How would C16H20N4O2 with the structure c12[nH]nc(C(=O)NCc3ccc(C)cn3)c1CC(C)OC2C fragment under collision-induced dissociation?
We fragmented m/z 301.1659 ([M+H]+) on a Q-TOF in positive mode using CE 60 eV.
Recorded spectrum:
67.0183:3 77.0392:42 79.0546:24 80.0505:9 106.0655:54 135.0559:100 179.0822:9
